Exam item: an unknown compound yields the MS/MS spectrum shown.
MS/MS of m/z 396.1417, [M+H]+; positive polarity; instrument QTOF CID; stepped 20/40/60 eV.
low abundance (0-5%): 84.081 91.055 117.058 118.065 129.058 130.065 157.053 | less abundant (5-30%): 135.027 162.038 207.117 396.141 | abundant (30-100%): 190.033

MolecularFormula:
C18H25N3O3S2
Structure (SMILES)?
CCN(C1CCN(C(=O)c2c[nH]cc2-c2ccc(C)s2)CC1)S(C)(=O)=O
Exam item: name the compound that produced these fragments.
N-ethyl-N-{1-[4-(5-methylthiophen-2-yl)-1H-pyrrole-3-carbonyl]piperidin-4-yl}methanesulfonamide
